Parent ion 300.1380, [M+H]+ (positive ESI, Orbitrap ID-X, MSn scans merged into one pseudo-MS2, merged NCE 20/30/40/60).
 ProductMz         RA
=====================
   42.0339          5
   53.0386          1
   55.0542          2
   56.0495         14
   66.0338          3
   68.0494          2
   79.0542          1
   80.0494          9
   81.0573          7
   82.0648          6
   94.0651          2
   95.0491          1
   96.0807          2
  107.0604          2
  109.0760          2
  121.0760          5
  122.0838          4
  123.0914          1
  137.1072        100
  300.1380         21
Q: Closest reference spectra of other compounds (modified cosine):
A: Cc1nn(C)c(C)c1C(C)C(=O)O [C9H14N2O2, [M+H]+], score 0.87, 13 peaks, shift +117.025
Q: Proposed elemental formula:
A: C13H21N3O3S
Q: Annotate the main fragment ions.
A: 137.1072 C8H13N2+, 80.0494 C5H6N+, 56.0495 C3H6N+
Q: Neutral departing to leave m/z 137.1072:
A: C5H9NO3S
Q: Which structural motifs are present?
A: amide; sulfone; pyrazole
Q: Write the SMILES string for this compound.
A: Cc1nn(C)c(C)c1C(C)C(=O)N1CCS(=O)(=O)CC1
